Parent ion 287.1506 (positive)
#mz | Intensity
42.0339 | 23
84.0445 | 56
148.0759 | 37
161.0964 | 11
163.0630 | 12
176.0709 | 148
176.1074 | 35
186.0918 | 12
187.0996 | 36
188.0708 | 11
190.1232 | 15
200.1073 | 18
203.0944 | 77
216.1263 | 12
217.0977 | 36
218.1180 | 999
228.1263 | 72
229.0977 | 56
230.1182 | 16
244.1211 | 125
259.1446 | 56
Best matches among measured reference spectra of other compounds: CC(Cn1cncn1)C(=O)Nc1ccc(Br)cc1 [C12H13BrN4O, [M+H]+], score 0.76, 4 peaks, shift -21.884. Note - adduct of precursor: [M+H]+. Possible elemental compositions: C7H20ClFN8O (+0.2 ppm), C15H18N4O2 (+1.2 ppm), C10H21F3N4S (-2.0 ppm), C9H24Cl2N6 (-2.2 ppm), C12H19FN4O3 (-2.8 ppm); 11 CHNOPSFCl formulas within 5 ppm. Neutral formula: C15H18N4O2. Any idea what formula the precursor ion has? C15H19N4O2+. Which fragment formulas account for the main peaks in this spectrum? 203.0944 C12H13NO2+; 176.0709 C10H10NO2+; 84.0445 C4H6NO+. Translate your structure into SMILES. COc1ccc2c(c1)CCCCN2C(=O)c1cn(C)nn1. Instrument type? Orbitrap ID-X. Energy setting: NCE 30.
